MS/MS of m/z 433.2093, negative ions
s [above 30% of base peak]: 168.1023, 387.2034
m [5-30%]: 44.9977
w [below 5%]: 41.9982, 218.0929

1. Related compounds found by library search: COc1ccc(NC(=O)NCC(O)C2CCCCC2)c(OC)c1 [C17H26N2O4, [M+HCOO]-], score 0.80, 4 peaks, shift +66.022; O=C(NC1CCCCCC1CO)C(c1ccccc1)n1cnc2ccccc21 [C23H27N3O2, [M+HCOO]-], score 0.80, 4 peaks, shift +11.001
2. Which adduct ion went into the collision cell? [M+HCOO]-
3. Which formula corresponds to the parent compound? C20H28N4O4
4. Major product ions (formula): 387.2034 C20H27N4O4-, 168.1023 C9H14NO2-
5. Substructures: alcohol, urea, benzene ring, morpholine
6. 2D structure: O=C(NCC1(O)CCCCCC1)Nc1ccc2nc(N3CCOCC3)oc2c1
7. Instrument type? Orbitrap ID-X
8. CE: 20% (normalized)
